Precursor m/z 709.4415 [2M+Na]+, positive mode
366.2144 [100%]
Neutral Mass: 343.2260
Formula: C20H29N3O2
Fragments: 366.2144 C20H29N3NaO2+
Instrument: Bruker timsTOF Pro 2
Collision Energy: 20 eV
Ccs: 261.5
